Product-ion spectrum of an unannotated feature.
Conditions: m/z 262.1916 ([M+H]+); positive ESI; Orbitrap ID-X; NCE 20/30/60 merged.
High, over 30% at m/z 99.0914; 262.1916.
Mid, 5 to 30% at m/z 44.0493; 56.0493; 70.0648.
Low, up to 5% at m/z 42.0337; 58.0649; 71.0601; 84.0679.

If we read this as [M+H]+, the neutral should be 262.1916 - 1.0073 = 261.1843 Da.
The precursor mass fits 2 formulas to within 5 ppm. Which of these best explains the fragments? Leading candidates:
C15H23N3O +0.8 ppm, 100%
C12H24FN3O2 -3.6 ppm, 100%
Fragment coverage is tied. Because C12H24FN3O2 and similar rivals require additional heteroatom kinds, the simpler C15H23N3O is chosen (+0.8 ppm; RDBE 6).
Can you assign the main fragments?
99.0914 C5H11N2+, loss of C10H13NO
84.0679 C4H8N2+, loss of C11H16NO
70.0648 C4H8N+, loss of C11H16N2O
56.0493 C3H6N+, loss of C12H18N2O
44.0493 C2H6N+, loss of C13H18N2O
So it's Cc1cc(C)c(NC(=O)CN2CCNCC2)c(C)c1, which fits C15H23N3O.
